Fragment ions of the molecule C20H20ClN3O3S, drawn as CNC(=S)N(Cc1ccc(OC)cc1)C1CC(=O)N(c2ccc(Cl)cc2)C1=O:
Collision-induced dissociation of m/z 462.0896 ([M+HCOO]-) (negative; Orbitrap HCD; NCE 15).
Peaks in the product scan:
209.074 226; 295.018 79; 305.051 41; 416.083 1000 [C20H19ClN3O3S-]
